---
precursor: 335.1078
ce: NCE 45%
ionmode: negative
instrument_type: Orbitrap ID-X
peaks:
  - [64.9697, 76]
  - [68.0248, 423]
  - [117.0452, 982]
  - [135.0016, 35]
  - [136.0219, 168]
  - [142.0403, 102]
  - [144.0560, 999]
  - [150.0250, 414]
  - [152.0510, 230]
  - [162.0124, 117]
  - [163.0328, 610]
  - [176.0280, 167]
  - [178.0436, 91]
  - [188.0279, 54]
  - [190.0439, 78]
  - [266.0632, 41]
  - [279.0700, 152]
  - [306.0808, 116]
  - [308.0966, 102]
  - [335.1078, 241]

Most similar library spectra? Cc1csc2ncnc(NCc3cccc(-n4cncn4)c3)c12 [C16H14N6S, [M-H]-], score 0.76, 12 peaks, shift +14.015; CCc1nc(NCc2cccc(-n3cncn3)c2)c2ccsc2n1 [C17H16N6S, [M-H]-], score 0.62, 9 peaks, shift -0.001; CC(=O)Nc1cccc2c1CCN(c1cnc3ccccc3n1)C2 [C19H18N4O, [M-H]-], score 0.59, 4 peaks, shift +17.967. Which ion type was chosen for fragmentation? [M-H]-. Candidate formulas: C17H16N6S (-1.9 ppm), C14H25O5PS (-2.8 ppm), C13H24ClF3O2S (+3.9 ppm); 38 CHNOPSFCl formulas within 5 ppm. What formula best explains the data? C17H16N6S. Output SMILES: CCc1cc2c(NCc3ccc(-n4cncn4)cc3)ncnc2s1.
